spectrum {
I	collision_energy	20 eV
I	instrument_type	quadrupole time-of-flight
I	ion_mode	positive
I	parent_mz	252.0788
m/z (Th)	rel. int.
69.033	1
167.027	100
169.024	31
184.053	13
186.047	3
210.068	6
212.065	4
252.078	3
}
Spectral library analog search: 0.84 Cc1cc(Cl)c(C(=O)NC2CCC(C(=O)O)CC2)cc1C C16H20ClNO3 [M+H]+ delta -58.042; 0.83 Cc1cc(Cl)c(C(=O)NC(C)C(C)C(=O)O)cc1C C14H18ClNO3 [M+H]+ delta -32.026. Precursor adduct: [M+H-CH3OH]+. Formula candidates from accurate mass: C14H18ClNO3 (+0.8 ppm), C9H15F2N3O5 (-0.8 ppm), C13H18NO4P (+1.4 ppm); 27 CHNOPSFCl formulas within 10 ppm. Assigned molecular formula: C14H18ClNO3. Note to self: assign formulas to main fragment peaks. 210.068 C11H13ClNO+; 184.053 C9H11ClNO+; 167.027 C9H8ClO+. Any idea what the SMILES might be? COC(=O)CC(C)NC(=O)c1cc(C)c(C)cc1Cl.
